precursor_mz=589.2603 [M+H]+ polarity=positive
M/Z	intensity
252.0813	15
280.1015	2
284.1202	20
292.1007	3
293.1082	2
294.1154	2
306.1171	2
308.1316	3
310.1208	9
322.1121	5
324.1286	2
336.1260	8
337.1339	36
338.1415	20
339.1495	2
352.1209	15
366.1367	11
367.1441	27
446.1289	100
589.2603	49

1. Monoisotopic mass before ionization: 588.2530
2. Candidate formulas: C28H37FN6O5S (0.0 ppm), C21H37N10O8P (-0.5 ppm), C17H40ClF3N10O5S (-2.4 ppm), C20H41F4N4O9P (-2.9 ppm), C24H45ClF4O7S (+3.3 ppm); 278 CHNOPSFCl formulas within 5 ppm
3. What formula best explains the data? C28H37FN6O5S
4. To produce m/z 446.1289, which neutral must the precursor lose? C8H17NO
5. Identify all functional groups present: alcohol, methoxy, tertiary amine, sulfonamide, benzene ring, pyridine, piperidine
6. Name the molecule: linperlisib
7. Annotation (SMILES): COc1ncc(-c2nc(N3CCOCC3)nc3c(CN4CCC(C(C)(C)O)CC4)cc(F)cc23)cc1NS(C)(=O)=O
8. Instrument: Orbitrap ID-X
9. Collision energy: stepped or merged NCE 20/45/60
